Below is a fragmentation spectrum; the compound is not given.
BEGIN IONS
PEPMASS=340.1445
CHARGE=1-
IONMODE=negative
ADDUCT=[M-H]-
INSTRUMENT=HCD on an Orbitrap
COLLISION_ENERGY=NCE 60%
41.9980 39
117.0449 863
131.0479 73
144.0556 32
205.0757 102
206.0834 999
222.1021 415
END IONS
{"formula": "C22H19N3O", "smiles": "c1(C(NC(=O)Cc2ccccc2)c2nc3ccccc3[nH]2)ccccc1"}
